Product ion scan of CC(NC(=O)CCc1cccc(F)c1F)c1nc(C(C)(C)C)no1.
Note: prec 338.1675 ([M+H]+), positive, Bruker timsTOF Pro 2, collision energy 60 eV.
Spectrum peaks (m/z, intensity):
75.023 13 C6H3+
91.054 19 C7H7+
95.030 5
101.039 100 C8H5+
115.036 18 C6H5F2+
119.030 3 C8H4F+
121.045 41 C8H6F+
127.036 36 C7H5F2+
127.087 3 C6H11N2O+
129.045 8
139.036 9 C8H5F2+
141.052 84 C8H7F2+
CCS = 171.3
